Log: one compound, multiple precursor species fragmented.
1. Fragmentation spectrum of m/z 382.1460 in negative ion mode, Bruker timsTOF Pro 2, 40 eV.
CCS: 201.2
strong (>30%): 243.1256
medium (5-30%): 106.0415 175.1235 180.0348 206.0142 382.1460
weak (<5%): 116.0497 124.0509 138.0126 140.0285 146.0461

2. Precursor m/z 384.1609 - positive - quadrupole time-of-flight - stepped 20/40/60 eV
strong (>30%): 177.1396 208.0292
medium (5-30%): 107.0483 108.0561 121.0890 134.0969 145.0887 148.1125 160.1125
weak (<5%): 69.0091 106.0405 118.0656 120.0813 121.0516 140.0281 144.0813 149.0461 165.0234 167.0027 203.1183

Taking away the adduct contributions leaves 383.1533 from 382.1460 as [M-H]-; 383.1536 from 384.1609 as [M+H]+.
{"formula": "C18H21N7OS", "fragments": "from the [M+H]+ precursor, 208.0292 C7H6N5OS+, 177.1396 C11H17N2+, 160.1125 C11H14N+, 134.0969 C9H12N+, 108.0561 C5H6N3+", "smiles": "Cc1[nH]ncc1-c1nnc(NC(=O)N2Cc3ccccc3N(C)CC2C)s1"}
